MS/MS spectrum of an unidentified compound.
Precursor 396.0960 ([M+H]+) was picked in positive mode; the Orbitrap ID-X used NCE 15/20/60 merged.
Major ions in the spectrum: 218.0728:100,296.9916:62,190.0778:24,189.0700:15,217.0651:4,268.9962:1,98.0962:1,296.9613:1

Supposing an [M+H]+ ion, M works out to 396.0960 - 1.0073 = 395.0887 Da.
Elemental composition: C22H22BrNO, +0.6 ppm, RDBE 12.
Top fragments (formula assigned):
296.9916 C16H10BrO+, loss of C6H13N
218.0728 C16H10O+, loss of C6H13BrN
217.0651 C16H9O+, loss of C6H14BrN
190.0778 C15H10+, loss of C7H13BrNO
189.0700 C15H9+, loss of C7H14BrNO
Cleaved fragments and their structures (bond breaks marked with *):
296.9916 *C1C(=Cc2ccccc2)C(=O)c2ccc(Br)cc21
218.0728 *c1ccc2c(c1)C(*)C(=Cc1ccccc1)C2=O
217.0651 *c1ccc2c(c1)C(*)C(=Cc1ccccc1)C2=O
It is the C22H22BrNO compound drawn as Brc1ccc2c(c1)C(NC1CCCCC1)C(=Cc1ccccc1)C2=O.
Compound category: Benzenoids > Indanes > Indanones
